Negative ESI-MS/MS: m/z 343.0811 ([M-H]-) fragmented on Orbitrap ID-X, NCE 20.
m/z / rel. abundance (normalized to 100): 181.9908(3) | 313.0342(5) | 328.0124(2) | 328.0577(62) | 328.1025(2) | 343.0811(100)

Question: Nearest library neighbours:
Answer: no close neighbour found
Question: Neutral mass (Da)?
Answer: 344.0896
Question: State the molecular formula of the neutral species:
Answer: C18H16O7
Question: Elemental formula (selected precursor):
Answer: C18H15O7-
Question: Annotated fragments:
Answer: 328.0577 C17H12O7-; 313.0342 C16H9O7-
Question: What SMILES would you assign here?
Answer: COc1ccc(-c2cc(=O)c3c(O)c(OC)c(O)cc3o2)cc1OC
Question: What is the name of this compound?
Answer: Eupatilin
Question: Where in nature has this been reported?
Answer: Chrysanthemum indicum, Artemisia argyi, Centaurea cuneifolia, Artemisia ludoviciana, among others
